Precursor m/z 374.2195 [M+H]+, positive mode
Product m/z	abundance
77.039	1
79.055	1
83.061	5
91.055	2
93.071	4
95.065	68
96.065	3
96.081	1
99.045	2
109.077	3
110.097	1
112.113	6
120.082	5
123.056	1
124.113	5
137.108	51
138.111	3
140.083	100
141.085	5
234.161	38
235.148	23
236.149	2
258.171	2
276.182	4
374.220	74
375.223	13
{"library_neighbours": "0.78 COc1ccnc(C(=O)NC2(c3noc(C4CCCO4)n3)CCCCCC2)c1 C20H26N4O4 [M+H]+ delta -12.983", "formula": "C19H27N5O3", "rdbe": "9", "groups": "amide; pyrazole", "smiles": "Cc1cnn(CC(=O)NC2(c3noc(C4CCOC4)n3)CCCCCC2)c1", "name": "2-(4-methyl-1H-pyrazol-1-yl)-N-{1-[5-(oxolan-3-yl)-1,2,4-oxadiazol-3-yl]cycloheptyl}acetamide", "instrument": "Bruker timsTOF Pro 2", "collision_energy": "20/40/60 eV combined", "ccs": "189.2"}
